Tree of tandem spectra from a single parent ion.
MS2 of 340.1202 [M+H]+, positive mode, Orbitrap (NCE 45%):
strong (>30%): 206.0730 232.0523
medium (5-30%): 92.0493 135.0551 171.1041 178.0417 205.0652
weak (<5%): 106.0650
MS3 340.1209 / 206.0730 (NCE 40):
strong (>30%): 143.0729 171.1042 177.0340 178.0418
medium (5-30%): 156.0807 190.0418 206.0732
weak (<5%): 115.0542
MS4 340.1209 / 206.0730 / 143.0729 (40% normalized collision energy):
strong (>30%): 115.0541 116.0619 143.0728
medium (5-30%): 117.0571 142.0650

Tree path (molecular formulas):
C19H19ClN3O+, minus C7H6N2O gives C12H13ClN+
Neutral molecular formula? C19H18ClN3O
Compound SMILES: CCn1cc(-c2ccc(Cl)cc2)cc1C(=O)NCc1cccnc1
Q: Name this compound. 4-(4-CHLOROPHENYL)-1-ETHYL-N-[(PYRIDIN-3-YL)METHYL]-1H-PYRROLE-2-CARBOXAMIDE
